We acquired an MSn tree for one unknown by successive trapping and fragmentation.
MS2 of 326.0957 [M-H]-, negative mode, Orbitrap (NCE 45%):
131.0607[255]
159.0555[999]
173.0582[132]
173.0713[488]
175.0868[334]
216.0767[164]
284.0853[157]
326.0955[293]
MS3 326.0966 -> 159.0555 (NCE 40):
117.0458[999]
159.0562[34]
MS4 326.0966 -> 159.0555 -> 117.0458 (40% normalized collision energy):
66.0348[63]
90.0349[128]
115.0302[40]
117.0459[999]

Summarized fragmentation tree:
C17H16N3O2S- -(C8H9NOS)-> C9H7N2O- -(C2H2O)-> C7H5N2-
Best-fit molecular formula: C17H17N3O2S. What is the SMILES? N1=C(c2ccc(NC(C)=O)cc2)CC(c2cccs2)N1C(C)=O.
